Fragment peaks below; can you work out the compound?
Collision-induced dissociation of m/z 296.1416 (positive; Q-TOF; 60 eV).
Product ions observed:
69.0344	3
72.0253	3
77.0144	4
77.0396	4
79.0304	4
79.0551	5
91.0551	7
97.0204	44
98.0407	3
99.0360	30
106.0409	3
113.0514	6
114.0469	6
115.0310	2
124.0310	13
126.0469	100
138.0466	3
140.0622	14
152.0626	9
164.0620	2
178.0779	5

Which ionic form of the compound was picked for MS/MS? [M+H]+. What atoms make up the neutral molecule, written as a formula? C14H18FN3O3. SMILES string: O1C(C(=O)O)CCC1C1CCN(c2ncc(F)cn2)CC1.
